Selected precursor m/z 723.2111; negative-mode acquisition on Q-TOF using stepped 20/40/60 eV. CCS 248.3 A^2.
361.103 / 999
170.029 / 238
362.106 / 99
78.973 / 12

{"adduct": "[2M-H]-", "neutral_mass": "362.1100", "formula": "C18H19FN2O3S", "fragments": "170.029 C7H8NO2S-", "smiles": "NS(=O)(=O)c1ccc(CC(=O)NC2CCCc3ccc(F)cc32)cc1"}
